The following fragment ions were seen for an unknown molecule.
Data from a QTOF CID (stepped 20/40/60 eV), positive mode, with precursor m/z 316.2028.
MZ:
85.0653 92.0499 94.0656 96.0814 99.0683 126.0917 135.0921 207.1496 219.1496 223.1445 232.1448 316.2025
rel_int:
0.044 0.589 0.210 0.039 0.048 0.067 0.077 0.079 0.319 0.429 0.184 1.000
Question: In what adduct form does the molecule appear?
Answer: [M+H]+
Question: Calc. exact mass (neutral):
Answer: 315.1947
Question: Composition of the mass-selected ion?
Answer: C18H26N3O2+
Question: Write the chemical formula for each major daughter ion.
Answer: 223.1445 C12H19N2O2+; 219.1496 C13H19N2O+; 92.0499 C6H6N+
Question: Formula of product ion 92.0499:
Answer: C6H6N+
Question: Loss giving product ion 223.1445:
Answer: C6H7N
Question: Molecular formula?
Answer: C18H25N3O2
Question: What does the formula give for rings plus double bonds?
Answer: 8
Question: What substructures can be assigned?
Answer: lactam, tertiary amine, pyridine
Question: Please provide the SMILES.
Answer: O=C1C(N(Cc2cccnc2)CC2CCCO2)CCN1C1CC1
